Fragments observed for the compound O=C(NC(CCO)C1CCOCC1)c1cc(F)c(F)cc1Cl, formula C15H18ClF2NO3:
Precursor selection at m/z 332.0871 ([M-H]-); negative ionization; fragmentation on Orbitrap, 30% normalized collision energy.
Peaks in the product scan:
mz,intensity,formula
41.9981,100,CNO-
140.0711,92,C7H10NO2-
139.0758,74,C8H11O2-
146.9813,64,C6H2ClF2-
44.0137,26,CH2NO-
332.0855,10,C15H17ClF2NO3-
110.0606,7,C6H8NO-
184.0972,5,C9H14NO3-
109.0654,3,C7H9O-
144.9854,3,
